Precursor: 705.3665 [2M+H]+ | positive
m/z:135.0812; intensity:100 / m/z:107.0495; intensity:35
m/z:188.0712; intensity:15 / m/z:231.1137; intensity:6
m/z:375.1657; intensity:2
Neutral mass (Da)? 352.1787. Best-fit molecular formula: C21H24N2O3. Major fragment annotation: 188.0712 C11H10NO2+, 135.0812 C9H11O+, 107.0495 C7H7O+. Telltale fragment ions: 107.0495 = hydroxybenzyl. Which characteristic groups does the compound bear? amide, lactam, benzene ring. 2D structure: CCOc1ccc(CN(C)C(=O)c2cccc(N3CCCC3=O)c2)cc1. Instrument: Bruker timsTOF Pro 2. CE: 60 eV. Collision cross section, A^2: 270.8.
